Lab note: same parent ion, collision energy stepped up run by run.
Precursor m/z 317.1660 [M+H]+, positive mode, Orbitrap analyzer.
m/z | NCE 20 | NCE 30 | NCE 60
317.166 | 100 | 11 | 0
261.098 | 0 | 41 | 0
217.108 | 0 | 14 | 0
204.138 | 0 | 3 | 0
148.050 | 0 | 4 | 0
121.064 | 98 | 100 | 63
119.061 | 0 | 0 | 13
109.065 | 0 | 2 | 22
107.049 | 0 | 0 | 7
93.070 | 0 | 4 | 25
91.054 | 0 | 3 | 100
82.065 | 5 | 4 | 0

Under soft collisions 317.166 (C18H22FN2O2+) leads; under hard collisions 91.054 (C7H7+) leads.
Which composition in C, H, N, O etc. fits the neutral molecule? C18H21FN2O2
Please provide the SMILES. COc1ccccc1CN1CCC(COc2ccc(F)cn2)C1
Identity: 5-fluoro-2-({1-[(2-methoxyphenyl)methyl]pyrrolidin-3-yl}methoxy)pyridine
